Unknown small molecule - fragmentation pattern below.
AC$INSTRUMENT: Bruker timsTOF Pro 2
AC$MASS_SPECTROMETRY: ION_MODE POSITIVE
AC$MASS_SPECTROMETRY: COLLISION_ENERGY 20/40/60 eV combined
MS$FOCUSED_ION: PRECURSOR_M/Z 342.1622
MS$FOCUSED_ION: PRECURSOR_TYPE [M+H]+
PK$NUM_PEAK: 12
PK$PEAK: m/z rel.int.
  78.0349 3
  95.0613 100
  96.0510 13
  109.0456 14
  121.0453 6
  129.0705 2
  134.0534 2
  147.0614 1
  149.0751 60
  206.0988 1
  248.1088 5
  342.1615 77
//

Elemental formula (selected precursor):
C19H21FN3O2+
Propose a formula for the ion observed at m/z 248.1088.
C14H15FNO2+
Deduce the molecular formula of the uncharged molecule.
C19H20FN3O2
Assigned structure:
O=C(CCNC(=O)C1(c2cccc(F)c2)CCC1)Nc1ccncc1
